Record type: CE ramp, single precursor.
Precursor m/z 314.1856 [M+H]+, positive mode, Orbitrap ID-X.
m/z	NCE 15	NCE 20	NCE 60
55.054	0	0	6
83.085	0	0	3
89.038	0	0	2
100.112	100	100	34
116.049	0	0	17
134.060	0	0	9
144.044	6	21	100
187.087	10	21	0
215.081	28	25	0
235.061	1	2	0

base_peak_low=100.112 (C6H14N+); base_peak_high=144.044 (C9H6NO+)
1. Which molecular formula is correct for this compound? C18H23N3O2
2. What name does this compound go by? N-[1-(2-methylpiperidin-1-yl)-1-oxopropan-2-yl]indolizine-2-carboxamide
3. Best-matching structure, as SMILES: CC(NC(=O)c1cc2ccccn2c1)C(=O)N1CCCCC1C
